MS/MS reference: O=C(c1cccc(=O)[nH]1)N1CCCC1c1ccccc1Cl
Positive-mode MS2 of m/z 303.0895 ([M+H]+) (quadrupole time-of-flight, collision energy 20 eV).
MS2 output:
94.0295 / 6 "C5H4NO+"; 122.0243 / 32 "C6H4NO2+"; 129.0705 / 8 "C10H9+"; 130.0780 / 11 "C10H10+"; 139.0508 / 26 "C6H7N2O2+"; 151.0507 / 79 "C7H7N2O2+"; 165.0472 / 87 "C10H10Cl+"; 303.0902 / 100 "C16H16ClN2O2+"
